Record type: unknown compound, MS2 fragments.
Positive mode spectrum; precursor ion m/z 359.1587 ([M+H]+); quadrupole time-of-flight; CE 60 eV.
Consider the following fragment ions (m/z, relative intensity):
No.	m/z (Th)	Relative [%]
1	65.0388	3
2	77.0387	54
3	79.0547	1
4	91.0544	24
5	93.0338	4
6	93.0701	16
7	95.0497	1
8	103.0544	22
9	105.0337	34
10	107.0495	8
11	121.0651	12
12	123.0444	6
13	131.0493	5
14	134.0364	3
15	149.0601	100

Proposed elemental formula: C17H21F3N2O3
Best-matching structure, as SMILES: C1COc2c(CN3CC(NC(C)=O)CCC3C(F)(F)F)cccc2O1
